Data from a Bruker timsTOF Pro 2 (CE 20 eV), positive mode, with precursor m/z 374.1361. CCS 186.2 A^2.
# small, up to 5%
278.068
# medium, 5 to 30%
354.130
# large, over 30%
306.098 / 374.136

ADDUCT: [M+H]+
NEUTRAL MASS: 373.1281
FORMULA: C16H19ClF3N5
PRECURSOR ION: C16H20ClF3N5+
SMILES: FC(F)(F)c1cnc(N2CCN(CCCn3ccnc3)CC2)c(Cl)c1
NAME: 1-[3-chloro-5-(trifluoromethyl)pyridin-2-yl]-4-[3-(1H-imidazol-1-yl)propyl]piperazine
